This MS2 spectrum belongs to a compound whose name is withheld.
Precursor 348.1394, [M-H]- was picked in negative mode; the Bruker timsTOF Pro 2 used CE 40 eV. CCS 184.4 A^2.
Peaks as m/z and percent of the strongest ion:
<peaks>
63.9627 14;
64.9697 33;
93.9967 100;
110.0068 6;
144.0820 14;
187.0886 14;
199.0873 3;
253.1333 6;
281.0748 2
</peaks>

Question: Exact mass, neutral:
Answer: 349.1460
Question: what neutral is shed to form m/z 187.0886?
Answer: C6H11NO2S
Question: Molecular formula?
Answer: C17H23N3O3S
Question: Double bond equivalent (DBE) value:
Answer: 8
Question: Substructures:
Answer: amide; sulfonamide; benzene ring; indole; piperidine
Question: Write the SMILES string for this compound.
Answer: C(=O)(c1cc2c(C)cc(C)cc2[nH]1)N1CCC(S(=O)(=O)NC)CC1
